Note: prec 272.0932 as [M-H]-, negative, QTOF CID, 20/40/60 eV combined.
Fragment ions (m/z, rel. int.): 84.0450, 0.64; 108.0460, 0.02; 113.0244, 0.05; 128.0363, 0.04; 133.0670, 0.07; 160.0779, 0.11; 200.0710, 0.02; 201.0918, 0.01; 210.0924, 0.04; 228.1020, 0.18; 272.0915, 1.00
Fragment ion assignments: 228.1020 C14H14NO2-, 160.0779 C10H10NO-, 84.0450 C4H6NO-
How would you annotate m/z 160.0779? C10H10NO-
Write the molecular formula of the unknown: C15H15NO4
Count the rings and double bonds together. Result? 9
Common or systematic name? 2-{[(3-methyl-1-benzofuran-2-yl)methyl]carbamoyl}cyclopropane-1-carboxylic acid
What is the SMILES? OC(=O)C1CC1C(=O)NCc1oc2ccccc2c1C
